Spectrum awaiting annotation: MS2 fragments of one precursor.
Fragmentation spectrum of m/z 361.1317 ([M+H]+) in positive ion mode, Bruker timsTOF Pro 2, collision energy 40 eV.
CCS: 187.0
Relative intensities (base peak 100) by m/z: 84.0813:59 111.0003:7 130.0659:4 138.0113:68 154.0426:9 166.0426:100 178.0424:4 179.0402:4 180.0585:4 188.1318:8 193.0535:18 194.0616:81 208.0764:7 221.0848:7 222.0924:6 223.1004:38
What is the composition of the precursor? C19H22ClN2O3+
Major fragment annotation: 166.0426 C9H9ClN+, 138.0113 C7H5ClN+, 84.0813 C5H10N+
Which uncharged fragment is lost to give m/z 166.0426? C10H13NO3
Top-ranked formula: C19H21ClN2O3
Tentative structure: O=C(O)c1ccccc1OCCN1CCN(c2ccc(Cl)cc2)CC1
